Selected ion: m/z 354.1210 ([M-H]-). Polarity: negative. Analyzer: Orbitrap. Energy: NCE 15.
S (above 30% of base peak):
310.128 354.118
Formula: C17H17N5O4
Groups: carboxylic acid, aniline nitrogen, benzene ring, imidazole, pyrimidine
Smiles: Cc1ccccc1N1CCn2c1nc1c2c(=O)n(CC(=O)O)c(=O)n1C
